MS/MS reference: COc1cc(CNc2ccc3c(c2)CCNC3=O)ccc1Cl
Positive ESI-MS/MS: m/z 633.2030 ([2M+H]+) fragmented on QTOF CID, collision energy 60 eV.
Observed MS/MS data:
155.0246|0.19, 317.1044|1.00 "C17H18ClN2O2+"
Collision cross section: 244.0
